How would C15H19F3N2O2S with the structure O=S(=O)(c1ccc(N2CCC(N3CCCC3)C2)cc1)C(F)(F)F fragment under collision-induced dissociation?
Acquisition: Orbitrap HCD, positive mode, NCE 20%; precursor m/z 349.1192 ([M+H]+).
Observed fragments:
278.0455 → 0.118 = C11H11F3NO2S+ / 321.0880 → 0.081 = C13H16F3N2O2S+ / 349.1189 → 1.000 = C15H20F3N2O2S+
